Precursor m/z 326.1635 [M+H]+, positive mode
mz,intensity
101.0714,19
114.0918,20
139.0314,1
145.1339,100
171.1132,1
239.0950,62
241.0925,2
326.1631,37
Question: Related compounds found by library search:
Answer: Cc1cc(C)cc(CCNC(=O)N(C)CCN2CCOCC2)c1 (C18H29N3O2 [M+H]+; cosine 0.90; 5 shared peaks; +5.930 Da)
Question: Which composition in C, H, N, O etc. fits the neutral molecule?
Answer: C16H24ClN3O2
Question: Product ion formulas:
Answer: 239.0950 C12H16ClN2O+; 145.1339 C7H17N2O+; 114.0918 C6H12NO+
Question: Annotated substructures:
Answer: tertiary amine, urea, benzene ring, morpholine, aryl chloride
Question: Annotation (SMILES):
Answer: C(=O)(NC(C)c1cccc(Cl)c1)N(C)CCN1CCOCC1
Question: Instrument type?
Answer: Bruker timsTOF Pro 2
Question: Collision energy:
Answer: 20 eV
Question: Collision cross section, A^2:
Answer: 172.8
